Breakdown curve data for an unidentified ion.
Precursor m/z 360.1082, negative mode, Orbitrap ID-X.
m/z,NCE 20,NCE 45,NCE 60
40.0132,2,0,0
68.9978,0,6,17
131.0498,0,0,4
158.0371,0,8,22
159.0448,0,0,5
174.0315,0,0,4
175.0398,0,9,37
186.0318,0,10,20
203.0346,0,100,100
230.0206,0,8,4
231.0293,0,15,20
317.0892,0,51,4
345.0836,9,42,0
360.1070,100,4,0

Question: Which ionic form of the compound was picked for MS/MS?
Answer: [M-H]-
Question: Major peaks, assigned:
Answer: 345.0836 C17H15NO7-; 317.0892 C16H15NO6-; 231.0293 C12H7O5-; 203.0346 C11H7O4-; 186.0318 C11H6O3-; 175.0398 C10H7O3-; 158.0371 C10H6O2-; 68.9978 C3HO2-
Question: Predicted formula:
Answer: C18H19NO7
Question: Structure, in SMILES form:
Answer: COc1cc2c(C)c(CC(=O)N3CCOCC3)c(=O)oc2c(C=O)c1O
